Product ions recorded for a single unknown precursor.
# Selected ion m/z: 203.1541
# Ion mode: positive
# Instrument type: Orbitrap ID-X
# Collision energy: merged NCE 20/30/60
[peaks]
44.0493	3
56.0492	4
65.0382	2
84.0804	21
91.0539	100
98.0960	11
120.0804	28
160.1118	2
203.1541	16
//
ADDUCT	[M+H]+
FORMULA	C13H18N2
SMILES	c1ccc(CN2CC3(CCCN3)C2)cc1
